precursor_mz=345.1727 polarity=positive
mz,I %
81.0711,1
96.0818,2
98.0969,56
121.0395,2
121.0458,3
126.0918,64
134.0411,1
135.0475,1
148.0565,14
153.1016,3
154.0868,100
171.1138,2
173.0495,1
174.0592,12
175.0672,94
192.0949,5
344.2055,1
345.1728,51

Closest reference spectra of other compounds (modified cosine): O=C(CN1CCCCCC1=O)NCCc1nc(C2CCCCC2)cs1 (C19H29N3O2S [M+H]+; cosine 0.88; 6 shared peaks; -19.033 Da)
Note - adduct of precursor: [M+H]+
Formula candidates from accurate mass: C11H21FN10S (-0.3 ppm), C18H21FN4O2 (+1.7 ppm), C18H24N4OS (-4.8 ppm), C13H21F5N4O (+5.4 ppm); 54 CHNOPSFCl formulas within 10 ppm
What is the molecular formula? C18H21FN4O2
Structure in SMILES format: O=C(CN1CCCCCC1=O)NC(c1ccc(F)cc1)c1ncc[nH]1
Which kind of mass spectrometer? Bruker timsTOF Pro 2
Which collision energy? stepped 20/40/60 eV
CCS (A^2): 181.7
